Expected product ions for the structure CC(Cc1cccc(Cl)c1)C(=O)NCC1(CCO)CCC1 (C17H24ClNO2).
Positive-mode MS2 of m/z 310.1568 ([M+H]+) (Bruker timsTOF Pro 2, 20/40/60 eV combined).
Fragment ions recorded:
Tall (30-100%): m/z 125.016
Medium (5-30%): m/z 95.086 / 112.112 / 130.123 / 153.047 / 292.147 / 310.157
